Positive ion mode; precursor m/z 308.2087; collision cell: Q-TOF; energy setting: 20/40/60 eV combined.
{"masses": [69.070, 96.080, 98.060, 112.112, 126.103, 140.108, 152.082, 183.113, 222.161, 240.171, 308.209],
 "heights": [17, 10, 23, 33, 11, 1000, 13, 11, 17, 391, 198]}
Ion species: [M+H]+
Which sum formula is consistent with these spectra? C15H25N5O2
How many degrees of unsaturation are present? 6
Tentative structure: O=C(NCCN1CCCCCC1=O)NC(C)Cn1ccnc1
Name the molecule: 3-[1-(1H-imidazol-1-yl)propan-2-yl]-1-[2-(2-oxoazepan-1-yl)ethyl]urea
